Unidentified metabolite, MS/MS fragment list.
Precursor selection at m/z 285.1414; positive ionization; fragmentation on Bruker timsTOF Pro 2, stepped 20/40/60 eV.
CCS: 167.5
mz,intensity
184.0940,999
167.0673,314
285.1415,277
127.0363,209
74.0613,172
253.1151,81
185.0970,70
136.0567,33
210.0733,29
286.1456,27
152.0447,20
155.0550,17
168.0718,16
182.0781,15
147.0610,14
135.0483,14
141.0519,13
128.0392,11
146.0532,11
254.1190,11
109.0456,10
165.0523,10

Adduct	[M+H]+
Formula	C14H18F2N2O2
Smiles	COCC(N)C(=O)N1CCc2c(F)cc(F)cc2C1C
Name	2-amino-1-(5,7-difluoro-1-methyl-1,2,3,4-tetrahydroisoquinolin-2-yl)-3-methoxypropan-1-one
